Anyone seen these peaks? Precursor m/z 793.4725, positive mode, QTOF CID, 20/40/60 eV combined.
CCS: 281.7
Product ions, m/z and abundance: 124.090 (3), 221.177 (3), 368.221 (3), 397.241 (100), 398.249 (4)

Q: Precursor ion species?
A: [2M+H]+
Q: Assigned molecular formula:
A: C23H29FN4O
Q: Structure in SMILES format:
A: Cn1ccnc1CN(C(=O)C1CC(c2ccc(F)cc2)C1)C1CC12CCNCC2
